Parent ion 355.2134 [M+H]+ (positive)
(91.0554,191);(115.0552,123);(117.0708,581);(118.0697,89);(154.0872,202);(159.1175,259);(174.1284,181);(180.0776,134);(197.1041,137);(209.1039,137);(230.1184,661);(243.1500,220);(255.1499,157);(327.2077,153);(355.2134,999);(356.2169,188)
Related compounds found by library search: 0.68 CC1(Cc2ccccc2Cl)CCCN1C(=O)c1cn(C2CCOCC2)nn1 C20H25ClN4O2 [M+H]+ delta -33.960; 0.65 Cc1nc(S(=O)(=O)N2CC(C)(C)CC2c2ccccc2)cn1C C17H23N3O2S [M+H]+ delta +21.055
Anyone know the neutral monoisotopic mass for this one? 354.2056
Formula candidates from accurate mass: C20H26N4O2 (+1.5 ppm), C17H30ClF3N2 (+3.3 ppm), C14H28F2N4O4 (-4.9 ppm), C12H31ClN8S (-5.6 ppm); 41 CHNOPSFCl formulas within 10 ppm
Which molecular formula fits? C20H26N4O2
Q: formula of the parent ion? C20H27N4O2+
For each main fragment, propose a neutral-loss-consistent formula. 209.1039 C9H13N4O2+; 174.1284 C12H16N+; 159.1175 C12H15+; 117.0708 C9H9+; 91.0554 C7H7+
Characteristic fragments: 91.0554 = benzyl/tropylium
Annotated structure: CC1(C)CC(c2ccccc2)N(C(=O)c2cn(C3CCOCC3)nn2)C1
Which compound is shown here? 4-(4,4-dimethyl-2-phenylpyrrolidine-1-carbonyl)-1-(oxan-4-yl)-1H-1,2,3-triazole
Instrument: Bruker timsTOF Pro 2
Energy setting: 20/40/60 eV combined
CCS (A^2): 185.5
